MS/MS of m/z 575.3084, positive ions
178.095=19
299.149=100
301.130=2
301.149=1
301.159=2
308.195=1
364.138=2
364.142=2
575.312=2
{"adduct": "[2M+Na]+", "formula": "C14H20N4O2", "smiles": "Cc1cc(C)c(C(=O)N2CCC3C(C2)NC(=O)N3C)[nH]1", "instrument": "Bruker timsTOF Pro 2", "collision_energy": "stepped 20/40/60 eV", "ccs": "226.3"}
